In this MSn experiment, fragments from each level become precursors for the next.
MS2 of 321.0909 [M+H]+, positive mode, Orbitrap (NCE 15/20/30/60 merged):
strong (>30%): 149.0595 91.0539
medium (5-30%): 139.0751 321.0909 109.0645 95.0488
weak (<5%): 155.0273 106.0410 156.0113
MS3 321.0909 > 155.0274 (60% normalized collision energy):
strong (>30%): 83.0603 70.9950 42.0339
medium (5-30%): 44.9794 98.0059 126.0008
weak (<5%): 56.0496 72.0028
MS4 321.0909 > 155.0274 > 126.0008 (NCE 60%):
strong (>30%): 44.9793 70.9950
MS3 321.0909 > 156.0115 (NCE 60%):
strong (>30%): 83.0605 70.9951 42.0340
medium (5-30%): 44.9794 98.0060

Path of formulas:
C15H17N2O4S+ -(C9H10O3)-> C6H7N2OS+ -(CH3N)-> C5H4NOS+
C15H17N2O4S+ -(C9H11NO2)-> C6H6NO2S+
Formula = C15H16N2O4S
Smiles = COc1cc(C(=O)NCc2nc(C)c(C(=O)O)s2)ccc1C
